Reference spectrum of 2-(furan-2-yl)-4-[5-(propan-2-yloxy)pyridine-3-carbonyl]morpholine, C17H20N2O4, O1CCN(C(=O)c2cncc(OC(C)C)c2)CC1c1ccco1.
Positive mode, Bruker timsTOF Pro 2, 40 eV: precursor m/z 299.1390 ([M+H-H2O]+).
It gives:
tall (above 30% of base peak): m/z 136.040 [C7H6NO2+]
medium (5-30%): m/z 164.108 / 108.045 [C6H6NO+] / 92.050 [C6H6N+] / 80.050 [C5H6N+]
short (below 5%): m/z 154.050 [C7H8NO3+]
